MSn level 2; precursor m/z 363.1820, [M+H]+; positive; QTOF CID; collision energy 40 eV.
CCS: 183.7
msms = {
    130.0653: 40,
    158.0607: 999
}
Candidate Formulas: C21H22N4O2 (+1.2 ppm), C15H28Cl2N6 (-1.5 ppm), C18H23FN4O3 (-1.9 ppm), C20H27ClN2O2 (-3.8 ppm), C13H26F4N4OS (-4.5 ppm); 68 CHNOPSFCl formulas within 10 ppm
Formula: C21H22N4O2
Groups: amide; benzene ring; pyridine; indole; piperidine
Smiles: Cn1cc(C(=O)N2CCC(C(=O)Nc3ccccn3)CC2)c2ccccc21
